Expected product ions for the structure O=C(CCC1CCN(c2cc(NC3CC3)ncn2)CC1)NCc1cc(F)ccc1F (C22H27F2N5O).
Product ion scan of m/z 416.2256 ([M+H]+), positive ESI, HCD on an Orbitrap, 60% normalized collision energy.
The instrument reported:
productMz:55.054 rel:7 annotation:C4H7+, productMz:57.045 rel:26, productMz:67.054 rel:8 annotation:C5H7+, productMz:95.085 rel:9 annotation:C7H11+, productMz:105.070 rel:9 annotation:C8H9+, productMz:107.060 rel:16, productMz:127.035 rel:100 annotation:C7H5F2+, productMz:151.098 rel:29 annotation:C7H11N4+, productMz:163.098 rel:80 annotation:C8H11N4+, productMz:177.113 rel:15 annotation:C9H13N4+, productMz:189.113 rel:25 annotation:C10H13N4+, productMz:201.113 rel:13 annotation:C11H13N4+, productMz:216.137 rel:6 annotation:C12H16N4+, productMz:217.145 rel:10 annotation:C12H17N4+, productMz:227.129 rel:11 annotation:C13H15N4+, productMz:245.140 rel:19 annotation:C13H17N4O+, productMz:245.176 rel:7 annotation:C14H21N4+, productMz:255.160 rel:28 annotation:C15H19N4+, productMz:273.171 rel:82 annotation:C15H21N4O+, productMz:416.225 rel:22 annotation:C22H28F2N5O+
